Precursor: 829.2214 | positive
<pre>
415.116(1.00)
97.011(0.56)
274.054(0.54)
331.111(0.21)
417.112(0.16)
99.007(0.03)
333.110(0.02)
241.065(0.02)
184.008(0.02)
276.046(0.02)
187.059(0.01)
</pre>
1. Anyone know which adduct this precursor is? [2M+H]+
2. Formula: C21H22N2O3S2
3. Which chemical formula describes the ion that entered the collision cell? C42H45N4O6S4+
4. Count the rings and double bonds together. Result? 12
5. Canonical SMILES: CCN(Cc1cccs1)C(=O)c1cccc(S(=O)(=O)NCc2ccccc2)c1
6. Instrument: Bruker timsTOF Pro 2
7. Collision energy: 20/40/60 eV combined
8. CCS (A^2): 266.0
